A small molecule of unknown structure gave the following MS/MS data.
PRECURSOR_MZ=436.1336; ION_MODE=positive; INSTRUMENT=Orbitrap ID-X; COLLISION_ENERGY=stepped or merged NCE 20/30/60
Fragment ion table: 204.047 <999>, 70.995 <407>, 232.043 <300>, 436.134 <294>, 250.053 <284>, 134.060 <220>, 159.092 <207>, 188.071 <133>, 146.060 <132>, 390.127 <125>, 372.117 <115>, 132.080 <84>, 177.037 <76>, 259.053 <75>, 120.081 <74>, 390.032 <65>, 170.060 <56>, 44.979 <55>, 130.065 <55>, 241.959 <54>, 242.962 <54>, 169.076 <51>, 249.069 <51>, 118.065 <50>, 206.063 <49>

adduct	[M+H]+
formula	C23H21N3O4S
rdbe	15
groups	carboxylic acid, amide, methoxy, benzene ring, indole, thiazole
smiles	COc1ccc(-c2nc(CC(=O)NC(Cc3c[nH]c4ccccc34)C(=O)O)cs2)cc1
